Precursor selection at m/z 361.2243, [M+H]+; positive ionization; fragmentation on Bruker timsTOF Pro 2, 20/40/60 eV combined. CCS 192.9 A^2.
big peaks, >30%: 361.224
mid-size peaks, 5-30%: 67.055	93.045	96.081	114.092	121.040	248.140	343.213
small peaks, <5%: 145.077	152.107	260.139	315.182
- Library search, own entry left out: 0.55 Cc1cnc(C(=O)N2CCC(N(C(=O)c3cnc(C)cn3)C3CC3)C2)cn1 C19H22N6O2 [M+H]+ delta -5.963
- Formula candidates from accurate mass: C19H28N4O3 (+2.5 ppm), C18H33ClN2O3 (-2.6 ppm), C19H36O2S2 (+3.8 ppm), C16H32ClF3N2O (+4.2 ppm), C16H30ClFN6 (-9.5 ppm); 29 CHNOPSFCl formulas within 10 ppm
- Proposed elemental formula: C19H28N4O3
- Molecular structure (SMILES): Cc1cnc(C(=O)N2CC(C)(C)OC3(CN(CC4(O)CCC4)C3)C2)cn1
